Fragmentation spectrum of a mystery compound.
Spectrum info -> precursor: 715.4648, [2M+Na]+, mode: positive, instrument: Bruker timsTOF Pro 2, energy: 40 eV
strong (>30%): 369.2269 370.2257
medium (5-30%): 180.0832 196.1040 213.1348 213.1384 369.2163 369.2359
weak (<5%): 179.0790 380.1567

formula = C19H30N4O2
smiles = CCN(CC)C(=O)CNC(=O)NC1CCN(C(C)c2ccccc2)C1
